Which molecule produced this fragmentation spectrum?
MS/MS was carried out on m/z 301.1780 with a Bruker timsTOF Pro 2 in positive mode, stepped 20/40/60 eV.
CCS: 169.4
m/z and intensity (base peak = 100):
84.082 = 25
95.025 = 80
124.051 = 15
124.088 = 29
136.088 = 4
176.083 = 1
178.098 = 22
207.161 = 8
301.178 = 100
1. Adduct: [M+H]+
2. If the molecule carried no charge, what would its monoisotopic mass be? 300.1699
3. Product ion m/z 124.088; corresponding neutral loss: C9H11N3O
4. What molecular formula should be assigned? C15H20N6O
5. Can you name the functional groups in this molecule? amide, aniline nitrogen, piperidine, pyrazole
6. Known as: N,6-dimethyl-N-[1-(1H-pyrazole-3-carbonyl)piperidin-4-yl]pyridazin-3-amine
7. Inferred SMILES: Cc1ccc(N(C)C2CCN(C(=O)c3cc[nH]n3)CC2)nn1
